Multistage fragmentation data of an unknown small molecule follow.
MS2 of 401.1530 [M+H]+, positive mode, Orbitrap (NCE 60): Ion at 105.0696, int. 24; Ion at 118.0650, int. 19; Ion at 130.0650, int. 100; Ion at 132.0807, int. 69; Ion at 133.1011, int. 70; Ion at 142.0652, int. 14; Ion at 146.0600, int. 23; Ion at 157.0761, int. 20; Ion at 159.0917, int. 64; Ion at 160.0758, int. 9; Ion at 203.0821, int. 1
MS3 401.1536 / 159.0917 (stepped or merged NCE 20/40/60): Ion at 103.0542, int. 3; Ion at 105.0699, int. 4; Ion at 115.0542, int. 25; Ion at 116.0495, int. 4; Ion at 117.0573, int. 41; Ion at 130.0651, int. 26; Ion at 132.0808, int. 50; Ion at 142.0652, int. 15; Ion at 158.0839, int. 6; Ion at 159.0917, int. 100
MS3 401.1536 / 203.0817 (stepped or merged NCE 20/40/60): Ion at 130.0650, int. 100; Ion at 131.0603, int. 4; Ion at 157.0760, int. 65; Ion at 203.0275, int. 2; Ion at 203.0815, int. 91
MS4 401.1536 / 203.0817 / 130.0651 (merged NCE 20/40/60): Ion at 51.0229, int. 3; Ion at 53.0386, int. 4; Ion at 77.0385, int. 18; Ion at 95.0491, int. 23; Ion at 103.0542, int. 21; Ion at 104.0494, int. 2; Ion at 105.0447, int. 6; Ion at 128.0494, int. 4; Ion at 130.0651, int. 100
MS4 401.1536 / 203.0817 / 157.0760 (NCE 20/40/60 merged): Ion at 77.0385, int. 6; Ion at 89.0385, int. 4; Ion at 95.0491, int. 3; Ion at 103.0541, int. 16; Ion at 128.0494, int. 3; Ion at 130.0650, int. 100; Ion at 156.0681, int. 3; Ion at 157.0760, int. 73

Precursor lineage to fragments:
C21H25N2O4S+, minus C11H14O4S gives C10H11N2+
C21H25N2O4S+, minus C10H14O2S gives C11H11N2O2+, minus C2H3NO2 gives C9H8N+
C21H25N2O4S+, minus C10H14O2S gives C11H11N2O2+, minus CH2O2 gives C10H9N2+
Anyone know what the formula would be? C21H24N2O4S. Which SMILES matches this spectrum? Cc1cc(C)c(C)c(S(=O)(=O)NC(Cc2c[nH]c3ccccc23)C(=O)O)c1C.
